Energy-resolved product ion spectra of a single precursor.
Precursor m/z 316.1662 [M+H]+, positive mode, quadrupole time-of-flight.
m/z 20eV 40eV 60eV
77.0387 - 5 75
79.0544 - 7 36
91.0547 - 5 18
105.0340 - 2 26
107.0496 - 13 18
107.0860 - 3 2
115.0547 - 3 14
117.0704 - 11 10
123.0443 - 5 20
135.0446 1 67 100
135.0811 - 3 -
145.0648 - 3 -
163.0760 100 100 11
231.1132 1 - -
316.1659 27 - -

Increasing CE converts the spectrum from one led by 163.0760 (C10H11O2+) to one led by 135.0446 (C8H7O2+).
Fragments	163.0760 C10H11O2+, 135.0446 C8H7O2+, 123.0443 C7H7O2+, 117.0704 C9H9+, 115.0547 C9H7+, 107.0496 C7H7O+, 105.0340 C7H5O+, 91.0547 C7H7+
Formula	C17H21N3O3
Smiles	c1ccc2c(c1CNC1CC(O)C1n1cccn1)OCCCO2
